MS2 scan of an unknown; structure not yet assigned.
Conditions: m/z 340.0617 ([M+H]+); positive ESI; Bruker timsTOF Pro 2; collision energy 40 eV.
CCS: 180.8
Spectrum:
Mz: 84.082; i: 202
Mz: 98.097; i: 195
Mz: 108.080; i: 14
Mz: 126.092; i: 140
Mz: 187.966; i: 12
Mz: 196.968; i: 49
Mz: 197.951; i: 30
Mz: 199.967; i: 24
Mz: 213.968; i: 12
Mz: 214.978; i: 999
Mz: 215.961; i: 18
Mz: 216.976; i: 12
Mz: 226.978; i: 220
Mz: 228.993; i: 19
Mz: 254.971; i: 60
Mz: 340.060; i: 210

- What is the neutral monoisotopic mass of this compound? 339.0541
- Formula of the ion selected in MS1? C15H16Cl2N3O2+
- Which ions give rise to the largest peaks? 254.971 C10H5Cl2N2O2+; 226.978 C9H5Cl2N2O+; 214.978 C8H5Cl2N2O+; 197.951 C8H2Cl2NO+; 196.968 C8H3Cl2N2+; 126.092 C7H12NO+; 98.097 C6H12N+; 84.082 C5H10N+
- Suggest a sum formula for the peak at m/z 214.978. C8H5Cl2N2O+
- The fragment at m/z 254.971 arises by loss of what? C5H11N
- Molecular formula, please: C15H15Cl2N3O2
- What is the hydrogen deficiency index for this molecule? 9
- Functional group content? amide; benzene ring; pyrimidine; aryl chloride
- Enter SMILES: O=C(Cn1cnc2c(Cl)cc(Cl)cc2c1=O)NC1CCCC1
- Common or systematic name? N-cyclopentyl-2-(6,8-dichloro-4-oxo-3,4-dihydroquinazolin-3-yl)acetamide
